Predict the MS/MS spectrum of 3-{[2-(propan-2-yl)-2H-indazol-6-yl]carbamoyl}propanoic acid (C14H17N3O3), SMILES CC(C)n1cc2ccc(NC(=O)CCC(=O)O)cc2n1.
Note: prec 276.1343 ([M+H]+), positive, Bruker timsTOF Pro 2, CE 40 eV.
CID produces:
above 30% of base peak: 216.077 134.072 132.056
5-30%: 188.083 170.072 160.051 146.072 135.063 117.045 107.061
below 5%: 234.089 160.088 105.045 101.024 90.034 80.049
CCS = 168.6
